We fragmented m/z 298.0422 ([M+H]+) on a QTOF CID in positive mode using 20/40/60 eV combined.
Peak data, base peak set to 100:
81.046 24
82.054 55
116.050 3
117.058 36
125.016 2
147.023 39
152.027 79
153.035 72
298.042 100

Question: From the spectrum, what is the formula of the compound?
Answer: C12H12ClN3O2S
Question: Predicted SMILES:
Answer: c1ccc(Cl)c2c1N(S(=O)(=O)c1cnn(C)c1)CC2
